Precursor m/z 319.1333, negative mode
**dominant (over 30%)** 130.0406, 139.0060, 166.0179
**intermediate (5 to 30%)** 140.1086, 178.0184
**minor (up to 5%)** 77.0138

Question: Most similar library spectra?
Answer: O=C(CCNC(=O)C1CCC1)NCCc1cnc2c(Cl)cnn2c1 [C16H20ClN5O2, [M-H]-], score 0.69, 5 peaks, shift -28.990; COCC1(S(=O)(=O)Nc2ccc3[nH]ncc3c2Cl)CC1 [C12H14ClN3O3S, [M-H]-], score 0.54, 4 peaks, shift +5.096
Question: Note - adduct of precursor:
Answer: [M-H]-
Question: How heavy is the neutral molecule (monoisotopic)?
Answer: 320.1404
Question: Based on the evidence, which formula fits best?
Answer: C16H21ClN4O
Question: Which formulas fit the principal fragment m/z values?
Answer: 178.0184 C8H5ClN3-; 166.0179 C7H5ClN3-; 140.1086 C8H14NO-; 130.0406 C7H4N3-
Question: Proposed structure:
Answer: O=C(NCCc1cnc2c(Cl)cnn2c1)C(C)(C)C1CCC1
Question: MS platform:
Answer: Bruker timsTOF Pro 2
Question: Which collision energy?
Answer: 40 eV
Question: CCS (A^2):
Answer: 178.1
